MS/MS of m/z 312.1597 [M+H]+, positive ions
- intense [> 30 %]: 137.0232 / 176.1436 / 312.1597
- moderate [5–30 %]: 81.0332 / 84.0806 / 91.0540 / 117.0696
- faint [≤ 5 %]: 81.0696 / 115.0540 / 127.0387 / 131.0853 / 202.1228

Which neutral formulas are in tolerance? C11H23ClFN5O2 (0.0 ppm), C19H21NO3 (+0.9 ppm), C9H22FN7O2S (-5.0 ppm); 14 CHNOPSFCl formulas within 5 ppm. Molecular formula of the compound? C19H21NO3. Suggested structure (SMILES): c1(O)cc(O)ccc1C(=O)N1CCCCC1Cc1ccccc1. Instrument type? Orbitrap ID-X. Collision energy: merged NCE 15/20/60.
